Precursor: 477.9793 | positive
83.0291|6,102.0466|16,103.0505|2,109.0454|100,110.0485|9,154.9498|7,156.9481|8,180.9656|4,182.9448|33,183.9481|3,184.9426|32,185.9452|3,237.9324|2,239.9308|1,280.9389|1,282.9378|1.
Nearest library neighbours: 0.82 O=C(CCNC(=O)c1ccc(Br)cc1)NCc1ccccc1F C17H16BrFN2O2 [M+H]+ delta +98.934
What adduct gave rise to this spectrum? [M+H]+
Give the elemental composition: C18H13BrFN5OS2
Diagnostic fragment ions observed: 109.0454 = fluorobenzyl
Annotation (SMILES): Fc1ccc(CNc2nnc(SCc3nnc(-c4ccc(Br)cc4)o3)s2)cc1
Instrument: Bruker timsTOF Pro 2
Collision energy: 60 eV
Collision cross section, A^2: 211.5
